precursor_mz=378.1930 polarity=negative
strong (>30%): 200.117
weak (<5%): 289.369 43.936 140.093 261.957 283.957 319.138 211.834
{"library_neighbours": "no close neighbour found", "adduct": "[M-H]-", "formula": "C21H25N5O2", "precursor_ion": "C21H24N5O2-", "fragments": "200.117 C12H14N3-", "smiles": "c1ccc2nc(C3CCN(C(=O)c4n[nH]c5c4CC(C)OC5C)CC3)[nH]c2c1", "instrument": "Bruker timsTOF Pro 2", "collision_energy": "60 eV", "ccs": "209.9"}
